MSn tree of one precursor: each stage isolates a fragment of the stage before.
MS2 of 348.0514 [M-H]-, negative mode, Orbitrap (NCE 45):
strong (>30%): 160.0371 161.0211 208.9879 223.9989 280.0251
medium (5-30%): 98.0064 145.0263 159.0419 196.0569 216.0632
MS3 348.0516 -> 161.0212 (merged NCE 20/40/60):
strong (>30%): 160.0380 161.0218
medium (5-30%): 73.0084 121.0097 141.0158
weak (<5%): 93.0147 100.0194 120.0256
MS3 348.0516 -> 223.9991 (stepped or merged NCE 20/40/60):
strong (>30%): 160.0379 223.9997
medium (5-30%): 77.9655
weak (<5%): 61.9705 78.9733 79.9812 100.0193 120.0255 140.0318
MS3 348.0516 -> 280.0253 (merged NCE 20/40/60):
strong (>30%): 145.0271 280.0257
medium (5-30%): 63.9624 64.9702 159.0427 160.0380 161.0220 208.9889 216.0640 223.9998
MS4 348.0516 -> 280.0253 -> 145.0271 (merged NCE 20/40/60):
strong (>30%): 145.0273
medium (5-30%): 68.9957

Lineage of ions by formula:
C14H13F3NO4S- -(CH5FO2)-> C13H8F2NO2S-
{"formula": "C14H14F3NO4S", "smiles": "c1(C(F)(F)F)ccc(S(=O)(=O)NCC(C)(O)c2ccco2)cc1"}
